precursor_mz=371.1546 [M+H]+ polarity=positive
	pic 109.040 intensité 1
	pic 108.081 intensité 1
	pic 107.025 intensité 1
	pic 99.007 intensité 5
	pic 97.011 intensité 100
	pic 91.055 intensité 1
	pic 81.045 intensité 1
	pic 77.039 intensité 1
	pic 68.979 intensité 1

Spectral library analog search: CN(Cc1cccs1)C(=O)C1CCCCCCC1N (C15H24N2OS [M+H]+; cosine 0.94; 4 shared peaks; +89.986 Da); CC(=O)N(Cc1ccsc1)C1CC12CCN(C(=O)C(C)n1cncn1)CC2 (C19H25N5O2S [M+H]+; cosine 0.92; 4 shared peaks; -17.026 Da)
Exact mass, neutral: 370.1463
Formula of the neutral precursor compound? C19H22N4O2S
Major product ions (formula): 97.011 C5H5S+
Compound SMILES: CC(=O)N(Cc1ccsc1)C1CC12CCN(C(=O)c1ccnnc1)CC2
Instrument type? Bruker timsTOF Pro 2
CE: 60 eV
Collision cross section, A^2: 188.7
